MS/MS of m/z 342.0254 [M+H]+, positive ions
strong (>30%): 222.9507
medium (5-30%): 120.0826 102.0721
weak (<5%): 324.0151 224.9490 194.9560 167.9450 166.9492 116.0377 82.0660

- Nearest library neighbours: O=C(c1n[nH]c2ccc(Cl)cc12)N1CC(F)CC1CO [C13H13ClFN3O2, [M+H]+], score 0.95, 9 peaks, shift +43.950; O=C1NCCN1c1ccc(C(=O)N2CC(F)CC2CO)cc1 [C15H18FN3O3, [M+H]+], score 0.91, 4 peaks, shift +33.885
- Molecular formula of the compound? C13H13BrFN3O2
- Which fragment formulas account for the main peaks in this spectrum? 222.9507 C8H4BrN2O+; 120.0826 C5H11FNO+; 102.0721 C5H9FN+
- Putative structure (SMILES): O=C(c1n[nH]c2ccc(Br)cc12)N1CC(F)CC1CO
- MS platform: Bruker timsTOF Pro 2
- Energy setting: 40 eV
- CCS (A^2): 167.7
